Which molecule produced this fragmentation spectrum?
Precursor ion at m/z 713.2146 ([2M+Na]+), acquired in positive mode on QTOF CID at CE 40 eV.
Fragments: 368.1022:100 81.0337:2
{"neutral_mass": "345.1125", "fragments": "368.1022 C17H16FN3NaO4+", "formula": "C17H16FN3O4", "rdbe": "11", "groups": "amide, benzene ring, furan, aryl fluoride", "smiles": "CN(Cc1ccco1)C(=O)Cn1c(Cc2ccc(F)cc2)noc1=O"}
